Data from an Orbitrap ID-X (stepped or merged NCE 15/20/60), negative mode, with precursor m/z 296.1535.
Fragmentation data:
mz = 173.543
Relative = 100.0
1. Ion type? [M+Cl]-
2. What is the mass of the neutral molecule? 261.1841
3. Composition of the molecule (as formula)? C15H23N3O
